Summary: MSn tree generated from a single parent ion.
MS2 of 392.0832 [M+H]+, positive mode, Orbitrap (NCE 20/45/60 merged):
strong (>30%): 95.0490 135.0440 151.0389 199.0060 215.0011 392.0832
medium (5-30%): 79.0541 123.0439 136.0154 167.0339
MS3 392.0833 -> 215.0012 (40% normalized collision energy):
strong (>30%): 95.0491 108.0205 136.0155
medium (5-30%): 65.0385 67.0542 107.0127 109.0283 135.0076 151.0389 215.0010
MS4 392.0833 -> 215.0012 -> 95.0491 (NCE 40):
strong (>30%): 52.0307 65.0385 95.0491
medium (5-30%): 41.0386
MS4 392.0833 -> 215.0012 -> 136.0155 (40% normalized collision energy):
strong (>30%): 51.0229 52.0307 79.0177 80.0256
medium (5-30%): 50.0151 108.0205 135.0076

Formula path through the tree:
C15H22NO7S2+ -(C7H15NO2S)-> C8H7O5S+ -(C2O4S)-> C6H7O+
C15H22NO7S2+ -(C7H15NO2S)-> C8H7O5S+ -(CH3O2S)-> C7H4O3+
{"formula": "C15H21NO7S2", "smiles": "COc1ccc(S(=O)(=O)N2CCCC(S(C)(=O)=O)CC2)cc1C(=O)O"}
